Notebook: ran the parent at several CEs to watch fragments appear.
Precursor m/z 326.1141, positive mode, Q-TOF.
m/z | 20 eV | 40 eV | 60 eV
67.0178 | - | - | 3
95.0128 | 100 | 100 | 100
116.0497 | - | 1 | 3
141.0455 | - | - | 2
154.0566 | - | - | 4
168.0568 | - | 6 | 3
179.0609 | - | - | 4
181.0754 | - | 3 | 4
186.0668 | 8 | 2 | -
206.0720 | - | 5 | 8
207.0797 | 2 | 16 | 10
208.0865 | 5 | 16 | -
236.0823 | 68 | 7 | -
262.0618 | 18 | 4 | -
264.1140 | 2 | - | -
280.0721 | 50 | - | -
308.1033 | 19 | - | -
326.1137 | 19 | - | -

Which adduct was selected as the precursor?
[M+H]+
Write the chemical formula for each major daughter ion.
308.1033 C17H14N3O3+, 280.0721 C15H10N3O3+, 262.0618 C15H8N3O2+, 236.0823 C14H10N3O+, 208.0865 C13H10N3+, 95.0128 C5H3O2+
Molecular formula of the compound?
C17H15N3O4
What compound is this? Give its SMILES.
c1(-n2ccc(C(=O)OCC)n2)ccccc1NC(=O)c1ccoc1
